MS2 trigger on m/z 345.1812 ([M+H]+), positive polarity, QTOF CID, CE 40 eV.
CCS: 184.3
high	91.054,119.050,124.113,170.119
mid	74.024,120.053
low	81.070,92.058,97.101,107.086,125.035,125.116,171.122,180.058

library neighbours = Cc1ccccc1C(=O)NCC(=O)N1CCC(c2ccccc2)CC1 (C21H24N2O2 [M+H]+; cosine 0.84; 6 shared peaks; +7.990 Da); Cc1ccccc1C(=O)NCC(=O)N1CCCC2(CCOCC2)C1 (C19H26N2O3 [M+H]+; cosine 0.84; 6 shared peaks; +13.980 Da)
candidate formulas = C19H24N2O4 (+0.9 ppm), C20H25FN2S (+4.9 ppm), C12H21FN8O3 (+5.4 ppm); 51 CHNOPSFCl formulas within 10 ppm
formula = C19H24N2O4
groups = carboxylic acid; amide; benzene ring; pyrrolidine
smiles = Cc1ccccc1C(=O)NCC(=O)N1C(C(=O)O)CC2CCCCC21
